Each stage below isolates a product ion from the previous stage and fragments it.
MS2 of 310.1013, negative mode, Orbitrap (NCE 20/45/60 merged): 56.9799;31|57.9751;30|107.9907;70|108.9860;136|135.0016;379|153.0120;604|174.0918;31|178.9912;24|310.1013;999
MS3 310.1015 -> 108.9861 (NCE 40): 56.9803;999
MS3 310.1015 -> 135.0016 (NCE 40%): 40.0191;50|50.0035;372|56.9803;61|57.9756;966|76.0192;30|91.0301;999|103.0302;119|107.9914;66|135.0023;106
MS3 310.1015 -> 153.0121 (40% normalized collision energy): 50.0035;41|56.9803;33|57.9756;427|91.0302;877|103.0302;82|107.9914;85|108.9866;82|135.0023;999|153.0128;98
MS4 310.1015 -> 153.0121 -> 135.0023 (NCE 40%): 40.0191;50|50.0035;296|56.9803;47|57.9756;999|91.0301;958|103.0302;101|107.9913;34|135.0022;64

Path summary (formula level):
C17H16N3OS- -(C11H13NO)-> C6H3N2S-
Fragmented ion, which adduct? [M-H]-
Molecular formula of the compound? C17H17N3OS
SMILES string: CCC(C)c1ccccc1NC(=O)c1ccc2nsnc2c1
